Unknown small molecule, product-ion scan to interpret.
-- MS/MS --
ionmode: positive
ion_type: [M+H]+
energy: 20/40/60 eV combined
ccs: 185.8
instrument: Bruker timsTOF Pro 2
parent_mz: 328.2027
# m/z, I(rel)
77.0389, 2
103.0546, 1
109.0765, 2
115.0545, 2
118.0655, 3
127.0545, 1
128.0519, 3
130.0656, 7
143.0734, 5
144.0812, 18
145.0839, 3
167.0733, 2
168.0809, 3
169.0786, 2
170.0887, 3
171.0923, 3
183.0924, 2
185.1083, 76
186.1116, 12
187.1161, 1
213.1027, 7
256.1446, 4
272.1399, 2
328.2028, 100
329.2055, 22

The [M+H]+ assignment implies a neutral mass of 328.2027 - 1.0073 = 327.1954 Da.
Candidate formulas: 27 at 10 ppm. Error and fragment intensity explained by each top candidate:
C10H27FN7O2P +1.9 ppm, 62%
C19H25N3O2 +2.3 ppm, 75%
C9H23F2N9O2 +3.5 ppm, 73%
C12H22FN9O +7.0 ppm, 30%
C14H23F2N7 -8.8 ppm, 24%
We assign C19H25N3O2, which fits the MS/MS peaks best (+2.3 ppm; RDBE = 9).
Fragment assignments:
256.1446 C15H18N3O+, loss of C4H8O
213.1027 C13H13N2O+, loss of C6H13NO
185.1083 C12H13N2+, loss of C7H13NO2
168.0809 C12H10N+, loss of C7H16N2O2
Interpreted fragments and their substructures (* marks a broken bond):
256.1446 *CCN(*)C(=O)Cc1c(C)nn(-c2ccccc2)c1C
213.1027 *C(=O)Cc1c(C)nn(-c2ccccc2)c1C
185.1083 *Cc1c(C)nn(-c2ccccc2)c1C
Best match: Cc1nn(-c2ccccc2)c(C)c1CC(=O)N1CCOCC1(C)C [C19H25N3O2]
